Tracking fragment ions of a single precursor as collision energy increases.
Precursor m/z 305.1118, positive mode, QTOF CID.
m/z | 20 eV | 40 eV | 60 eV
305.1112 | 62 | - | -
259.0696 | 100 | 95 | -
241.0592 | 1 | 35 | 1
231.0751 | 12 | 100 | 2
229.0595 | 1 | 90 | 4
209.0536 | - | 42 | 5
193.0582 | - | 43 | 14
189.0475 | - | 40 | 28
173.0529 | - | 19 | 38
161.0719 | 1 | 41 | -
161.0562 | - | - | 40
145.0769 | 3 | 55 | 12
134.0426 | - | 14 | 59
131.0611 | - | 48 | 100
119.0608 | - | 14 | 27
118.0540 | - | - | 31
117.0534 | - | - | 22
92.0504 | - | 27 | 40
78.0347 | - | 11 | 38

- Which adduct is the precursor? [M+H]+
- Which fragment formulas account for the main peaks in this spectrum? 259.0696 C11H10F3N2O2+; 241.0592 C11H8F3N2O+; 231.0751 C10H10F3N2O+; 229.0595 C10H8F3N2O+; 134.0426 C5H6F2NO+; 119.0608 C7H7N2+
- Neutral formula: C13H15F3N2O3
- Structure, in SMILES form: CCOC(=O)c1cccnc1N1CCOC(C(F)(F)F)C1
- Name: ethyl 2-[2-(trifluoromethyl)morpholin-4-yl]pyridine-3-carboxylate
